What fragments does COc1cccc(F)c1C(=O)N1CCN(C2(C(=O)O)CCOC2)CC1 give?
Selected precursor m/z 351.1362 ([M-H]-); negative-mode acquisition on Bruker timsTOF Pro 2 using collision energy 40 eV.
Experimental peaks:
75.025 <6%> 95.031 <100%>(C6H4F-) 111.025 <8%>(C6H4FO-) 123.025 <4%>(C7H4FO-) 125.041 <26%>(C7H6FO-) 151.020 <5%>(C8H4FO2-) 180.047 <3%>(C9H7FNO2-) 277.136 <4%>(C15H18FN2O2-) 291.116 <3%>(C15H16FN2O3-) 351.138 <3%>(C17H20FN2O5-)
